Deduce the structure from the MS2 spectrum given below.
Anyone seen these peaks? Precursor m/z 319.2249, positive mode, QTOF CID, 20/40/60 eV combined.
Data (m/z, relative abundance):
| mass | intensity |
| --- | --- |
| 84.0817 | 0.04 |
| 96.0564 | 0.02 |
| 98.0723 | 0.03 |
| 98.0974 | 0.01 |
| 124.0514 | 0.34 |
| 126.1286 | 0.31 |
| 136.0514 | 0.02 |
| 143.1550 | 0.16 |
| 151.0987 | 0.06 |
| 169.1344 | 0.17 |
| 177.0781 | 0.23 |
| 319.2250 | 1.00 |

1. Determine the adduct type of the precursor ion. [M+H]+
2. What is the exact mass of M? 318.2168
3. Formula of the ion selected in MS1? C16H27N6O+
4. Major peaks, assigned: 177.0781 C8H9N4O+, 169.1344 C9H17N2O+, 143.1550 C8H19N2+, 126.1286 C8H16N+, 124.0514 C5H6N3O+
5. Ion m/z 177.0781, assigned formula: C8H9N4O+
6. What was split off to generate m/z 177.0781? C8H18N2
7. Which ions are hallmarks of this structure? 84.0817 = tetrahydropyridinium (piperidine type)
8. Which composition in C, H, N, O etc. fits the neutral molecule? C16H26N6O
9. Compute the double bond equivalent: 7
10. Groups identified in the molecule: tertiary amine; nitrile; urea; piperidine; pyrazole
11. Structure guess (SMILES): CCCN1CCC(NC(=O)Nc2cc(C)n(CCC#N)n2)CC1
